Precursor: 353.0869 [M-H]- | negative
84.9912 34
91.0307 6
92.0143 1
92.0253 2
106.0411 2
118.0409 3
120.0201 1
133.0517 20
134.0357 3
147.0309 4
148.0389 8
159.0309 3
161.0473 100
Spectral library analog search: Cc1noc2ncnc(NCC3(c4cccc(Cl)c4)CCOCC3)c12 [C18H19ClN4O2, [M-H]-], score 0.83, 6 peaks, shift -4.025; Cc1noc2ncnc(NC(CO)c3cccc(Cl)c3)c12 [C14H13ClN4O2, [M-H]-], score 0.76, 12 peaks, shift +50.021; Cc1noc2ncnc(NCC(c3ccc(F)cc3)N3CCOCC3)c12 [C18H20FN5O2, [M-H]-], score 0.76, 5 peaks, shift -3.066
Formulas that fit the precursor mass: C15H13F3N4O3 (+0.6 ppm), C13H10N10O3 (+1.2 ppm), C9H20F2N2O8S (+9.4 ppm); 117 CHNOPSFCl formulas within 10 ppm
Neutral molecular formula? C15H13F3N4O3
Substructures: alcohol; benzene ring; pyrimidine; trifluoromethyl
Which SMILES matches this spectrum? Cc1noc2ncnc(NC(CO)c3ccccc3OC(F)(F)F)c12
Instrument: Bruker timsTOF Pro 2
Which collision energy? 60 eV
Collision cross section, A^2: 173.3
